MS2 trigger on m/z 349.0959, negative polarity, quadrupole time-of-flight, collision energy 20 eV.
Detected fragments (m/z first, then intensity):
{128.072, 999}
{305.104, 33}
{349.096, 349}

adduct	[M-H]-
precursor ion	C17H18ClN2O4-
neutral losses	CO2 (carbon dioxide) to 305.104
formula	C17H19ClN2O4
name	1-[1-(4-chlorophenyl)-2-oxopyrrolidine-3-carbonyl]piperidine-4-carboxylic acid
smiles	O=C(O)C1CCN(C(=O)C2CCN(c3ccc(Cl)cc3)C2=O)CC1
